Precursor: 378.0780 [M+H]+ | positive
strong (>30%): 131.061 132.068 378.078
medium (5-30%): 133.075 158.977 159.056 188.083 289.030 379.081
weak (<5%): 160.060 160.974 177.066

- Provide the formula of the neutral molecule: C18H17Cl2N3O2
- What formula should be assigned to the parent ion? C18H18Cl2N3O2+
- What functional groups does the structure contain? amide, alcohol, benzene ring, pyridine, aryl chloride
- Give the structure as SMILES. O=C(Cc1c[nH]c2ncccc12)N(CCO)Cc1ccc(Cl)c(Cl)c1
- Instrument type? Bruker timsTOF Pro 2
- Collision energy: 40 eV
- Collision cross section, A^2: 181.9
